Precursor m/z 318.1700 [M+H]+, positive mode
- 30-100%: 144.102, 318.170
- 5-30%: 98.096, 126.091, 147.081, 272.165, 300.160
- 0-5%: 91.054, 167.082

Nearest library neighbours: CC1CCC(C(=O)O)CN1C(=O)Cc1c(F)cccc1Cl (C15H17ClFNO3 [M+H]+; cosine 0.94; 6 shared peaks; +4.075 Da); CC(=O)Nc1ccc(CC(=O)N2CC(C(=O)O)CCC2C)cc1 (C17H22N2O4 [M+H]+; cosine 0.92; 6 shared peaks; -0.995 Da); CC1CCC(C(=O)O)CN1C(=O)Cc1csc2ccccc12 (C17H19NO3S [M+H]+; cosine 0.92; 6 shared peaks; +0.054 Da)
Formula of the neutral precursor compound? C18H23NO4
Which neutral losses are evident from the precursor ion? H2O (water) to 300.160; CH2O2 (formic acid (or H2O + CO)) to 272.165
Elucidated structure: CC1CC(C(=O)O)CN(C(=O)Cc2ccc3c(c2)CCCO3)C1
Instrument: Orbitrap ID-X
Energy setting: NCE 20
